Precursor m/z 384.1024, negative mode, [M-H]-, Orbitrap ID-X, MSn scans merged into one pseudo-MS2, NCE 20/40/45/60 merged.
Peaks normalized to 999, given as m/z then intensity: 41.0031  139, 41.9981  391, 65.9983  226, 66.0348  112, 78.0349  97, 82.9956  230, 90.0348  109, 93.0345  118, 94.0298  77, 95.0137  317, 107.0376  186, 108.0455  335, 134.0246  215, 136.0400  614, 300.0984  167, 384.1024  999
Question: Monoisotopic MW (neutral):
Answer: 385.1096
Question: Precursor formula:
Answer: C19H18N3O4S-
Question: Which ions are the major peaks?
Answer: 136.0400 C7H6NO2-; 134.0246 C7H4NO2-; 108.0455 C6H6NO-; 82.9956 C4H3S-; 41.9981 CNO-
Question: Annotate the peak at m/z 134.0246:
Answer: C7H4NO2-
Question: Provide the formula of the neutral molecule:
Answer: C19H19N3O4S
Question: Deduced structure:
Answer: O=C(NC1CC2CC1N(C(=O)Nc1ccc3c(c1)OCO3)C2)c1cccs1
